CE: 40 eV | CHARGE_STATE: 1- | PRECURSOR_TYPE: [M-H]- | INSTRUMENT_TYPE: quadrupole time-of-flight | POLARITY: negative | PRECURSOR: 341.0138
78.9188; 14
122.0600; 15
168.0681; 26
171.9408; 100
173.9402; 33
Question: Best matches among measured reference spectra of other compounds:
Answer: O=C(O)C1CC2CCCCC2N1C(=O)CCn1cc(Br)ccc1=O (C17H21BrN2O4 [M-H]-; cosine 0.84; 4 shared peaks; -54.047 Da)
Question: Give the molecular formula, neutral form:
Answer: C13H15BrN2O4
Question: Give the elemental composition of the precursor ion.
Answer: C13H14BrN2O4-
Question: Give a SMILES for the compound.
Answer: O=C(O)C1CCCN1C(=O)CCn1cc(Br)ccc1=O
